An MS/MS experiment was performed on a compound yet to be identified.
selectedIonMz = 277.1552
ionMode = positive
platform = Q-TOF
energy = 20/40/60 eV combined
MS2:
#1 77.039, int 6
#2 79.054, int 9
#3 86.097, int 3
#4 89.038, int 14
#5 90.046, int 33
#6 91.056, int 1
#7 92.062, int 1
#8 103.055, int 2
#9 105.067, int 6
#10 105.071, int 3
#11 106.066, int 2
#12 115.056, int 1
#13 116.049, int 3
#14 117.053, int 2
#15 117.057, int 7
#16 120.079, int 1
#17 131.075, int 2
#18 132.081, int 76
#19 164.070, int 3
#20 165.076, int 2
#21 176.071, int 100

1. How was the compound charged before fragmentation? [M+H]+
2. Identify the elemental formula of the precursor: C15H21N2O3+
3. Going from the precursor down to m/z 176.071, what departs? C5H11NO
4. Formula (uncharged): C15H20N2O3
5. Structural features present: amide, carbamate, benzene ring
6. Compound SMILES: CCC(C)C(=O)NCc1ccc(N2CCOC2=O)cc1
